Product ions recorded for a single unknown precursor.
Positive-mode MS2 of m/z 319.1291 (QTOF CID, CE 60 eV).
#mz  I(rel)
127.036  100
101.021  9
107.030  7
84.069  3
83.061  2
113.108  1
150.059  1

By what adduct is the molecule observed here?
[M+H]+
From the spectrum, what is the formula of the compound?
C14H20F2N2O2S
Which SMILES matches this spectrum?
CS(=O)(=O)CCN1CCN(Cc2ccc(F)cc2F)CC1
What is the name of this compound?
1-[(2,4-difluorophenyl)methyl]-4-(2-methanesulfonylethyl)piperazine
